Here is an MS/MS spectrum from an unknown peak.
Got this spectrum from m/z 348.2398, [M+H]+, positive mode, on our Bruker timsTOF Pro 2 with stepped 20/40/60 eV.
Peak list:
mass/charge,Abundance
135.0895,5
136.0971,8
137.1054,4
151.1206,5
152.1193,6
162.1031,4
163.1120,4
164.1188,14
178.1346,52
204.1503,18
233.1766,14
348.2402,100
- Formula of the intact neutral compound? C18H29N5O2
- Name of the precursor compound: 2-{4-[6-methyl-2-(propan-2-yl)pyrimidin-4-yl]piperazin-1-yl}-1-(morpholin-4-yl)ethan-1-one
- Predicted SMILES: Cc1cc(N2CCN(CC(=O)N3CCOCC3)CC2)nc(C(C)C)n1
